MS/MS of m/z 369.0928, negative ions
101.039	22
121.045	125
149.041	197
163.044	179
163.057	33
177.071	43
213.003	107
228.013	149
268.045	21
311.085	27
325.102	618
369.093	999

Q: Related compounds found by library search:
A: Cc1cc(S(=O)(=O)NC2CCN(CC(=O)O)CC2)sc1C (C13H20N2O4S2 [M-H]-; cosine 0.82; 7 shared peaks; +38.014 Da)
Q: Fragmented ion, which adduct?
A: [M-H]-
Q: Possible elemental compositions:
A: C16H19FN2O5S (+0.6 ppm), C12H20F5O5P (+8.7 ppm), C13H23ClN2O6S (+9.6 ppm), C18H24Cl2N2S (-9.9 ppm); 142 CHNOPSFCl formulas within 10 ppm
Q: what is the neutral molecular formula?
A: C16H19FN2O5S
Q: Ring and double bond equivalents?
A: 8
Q: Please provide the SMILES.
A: c1cc(F)cc2c(C)c(S(=O)(=O)NC3CCN(CC(=O)O)CC3)oc12
Q: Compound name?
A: 2-[4-(5-fluoro-3-methyl-1-benzofuran-2-sulfonamido)piperidin-1-yl]acetic acid
Q: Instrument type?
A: Bruker timsTOF Pro 2
Q: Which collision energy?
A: 20/40/60 eV combined
Q: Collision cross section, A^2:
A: 197.2
